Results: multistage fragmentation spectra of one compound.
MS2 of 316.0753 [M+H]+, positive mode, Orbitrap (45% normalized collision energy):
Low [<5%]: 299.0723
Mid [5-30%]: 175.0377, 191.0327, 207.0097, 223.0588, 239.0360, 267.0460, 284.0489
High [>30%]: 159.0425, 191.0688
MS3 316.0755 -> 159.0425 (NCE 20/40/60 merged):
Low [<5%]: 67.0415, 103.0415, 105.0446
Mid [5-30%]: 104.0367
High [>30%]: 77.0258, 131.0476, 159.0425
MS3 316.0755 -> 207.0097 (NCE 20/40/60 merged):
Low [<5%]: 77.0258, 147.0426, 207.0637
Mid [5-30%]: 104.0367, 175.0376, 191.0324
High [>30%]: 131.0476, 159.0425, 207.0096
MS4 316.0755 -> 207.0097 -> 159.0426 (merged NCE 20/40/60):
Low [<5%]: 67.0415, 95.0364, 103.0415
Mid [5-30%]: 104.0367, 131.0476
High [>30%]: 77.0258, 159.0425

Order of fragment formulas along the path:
C15H14N3O3S+ -(C7H9O2S)-> C8H5N3O+
C15H14N3O3S+ -(C7H9O)-> C8H5N3O2S+ -(OS)-> C8H5N3O+
Molecular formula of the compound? C15H13N3O3S. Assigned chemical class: Organoheterocyclic compounds > Benzimidazoles. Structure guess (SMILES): COC(=O)Nc1nc2ccc([S+]([O-])c3ccccc3)cc2[nH]1.
